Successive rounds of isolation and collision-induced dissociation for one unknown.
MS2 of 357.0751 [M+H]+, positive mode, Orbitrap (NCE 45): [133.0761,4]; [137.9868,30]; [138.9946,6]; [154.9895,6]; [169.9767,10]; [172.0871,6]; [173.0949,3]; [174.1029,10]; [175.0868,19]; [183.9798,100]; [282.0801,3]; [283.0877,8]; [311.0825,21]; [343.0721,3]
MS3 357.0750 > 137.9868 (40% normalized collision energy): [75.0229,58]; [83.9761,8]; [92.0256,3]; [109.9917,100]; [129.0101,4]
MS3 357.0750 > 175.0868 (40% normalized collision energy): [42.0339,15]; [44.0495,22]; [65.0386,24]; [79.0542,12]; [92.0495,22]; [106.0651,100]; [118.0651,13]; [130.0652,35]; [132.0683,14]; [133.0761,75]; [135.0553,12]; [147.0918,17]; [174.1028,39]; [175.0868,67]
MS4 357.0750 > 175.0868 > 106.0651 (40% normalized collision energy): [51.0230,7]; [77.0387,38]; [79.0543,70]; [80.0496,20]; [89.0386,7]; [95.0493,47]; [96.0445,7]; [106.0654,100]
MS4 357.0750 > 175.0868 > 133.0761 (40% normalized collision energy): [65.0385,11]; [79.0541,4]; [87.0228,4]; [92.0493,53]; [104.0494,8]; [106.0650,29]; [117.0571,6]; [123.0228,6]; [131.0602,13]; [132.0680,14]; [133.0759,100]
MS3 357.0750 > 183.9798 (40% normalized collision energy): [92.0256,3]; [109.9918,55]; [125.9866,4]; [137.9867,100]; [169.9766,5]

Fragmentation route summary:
C17H14ClN4O3+ -(C10H11N4O2)-> C7H3ClO+
C17H14ClN4O3+ -(C10H11N3)-> C7H3ClNO3+
{"formula": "C17H13ClN4O3", "smiles": "Cc1cc(NC(=O)c2cc([N+](=O)[O-])ccc2Cl)n(-c2ccccc2)n1"}
